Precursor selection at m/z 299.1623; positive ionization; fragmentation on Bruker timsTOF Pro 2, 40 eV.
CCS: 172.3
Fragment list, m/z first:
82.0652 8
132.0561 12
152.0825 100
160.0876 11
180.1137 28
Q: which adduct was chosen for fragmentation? [M+H]+. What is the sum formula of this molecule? C15H18N6O. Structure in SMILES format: N#Cc1cccnc1NCCCn1nc2n(c1=O)CCCC2.
